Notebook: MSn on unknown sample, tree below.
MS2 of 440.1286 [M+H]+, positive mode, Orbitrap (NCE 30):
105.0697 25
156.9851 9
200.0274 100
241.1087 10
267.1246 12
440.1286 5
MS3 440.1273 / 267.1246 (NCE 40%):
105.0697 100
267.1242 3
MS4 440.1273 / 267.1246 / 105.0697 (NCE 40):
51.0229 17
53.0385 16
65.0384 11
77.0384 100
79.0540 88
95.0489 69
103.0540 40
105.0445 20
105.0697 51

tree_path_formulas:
C22H20ClFN5O2+, minus C7H5ClFNO gives C15H15N4O+, minus C7H6N4O gives C8H9+
Predicted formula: C22H19ClFN5O2
In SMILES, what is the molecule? Cc1cccc(Cn2cnc3c(cnn3CCNC(=O)c3c(F)cccc3Cl)c2=O)c1
